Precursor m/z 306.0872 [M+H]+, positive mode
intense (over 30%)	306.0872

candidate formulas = C17H11N3O3 (-0.4 ppm), C7H17F2N5O2S2 (+2.5 ppm), C12H11F4N3O2 (+3.9 ppm); 27 CHNOPSFCl formulas within 5 ppm
formula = C17H11N3O3
instrument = Orbitrap ID-X
collision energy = 20% (normalized)
